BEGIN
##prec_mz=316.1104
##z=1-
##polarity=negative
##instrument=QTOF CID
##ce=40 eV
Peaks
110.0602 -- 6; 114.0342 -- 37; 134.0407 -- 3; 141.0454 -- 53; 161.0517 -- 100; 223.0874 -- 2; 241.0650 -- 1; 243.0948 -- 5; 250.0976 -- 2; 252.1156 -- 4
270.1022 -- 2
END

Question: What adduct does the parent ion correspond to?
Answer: [M-H]-
Question: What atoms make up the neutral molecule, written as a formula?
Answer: C16H16FN3O3
Question: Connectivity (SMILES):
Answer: O=C(O)C1CCCCN1C(=O)c1ccc(-n2cccn2)c(F)c1
Question: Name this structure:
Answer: (2R)-1-[3-fluoro-4-(1H-pyrazol-1-yl)benzoyl]piperidine-2-carboxylic acid
